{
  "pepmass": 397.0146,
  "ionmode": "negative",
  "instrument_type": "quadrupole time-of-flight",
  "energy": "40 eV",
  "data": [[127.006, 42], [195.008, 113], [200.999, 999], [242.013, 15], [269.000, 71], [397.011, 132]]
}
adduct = [M-H]-
formula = C16H10ClF3N4OS
smiles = Cc1ncc(Cl)c(C(=O)Nc2nc(-c3ccccc3C(F)(F)F)cs2)n1
